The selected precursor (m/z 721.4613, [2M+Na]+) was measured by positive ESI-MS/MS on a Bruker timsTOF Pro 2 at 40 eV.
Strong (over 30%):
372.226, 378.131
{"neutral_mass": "349.2365", "formula": "C19H31N3O3", "fragments": "372.226 C19H31N3NaO3+"}
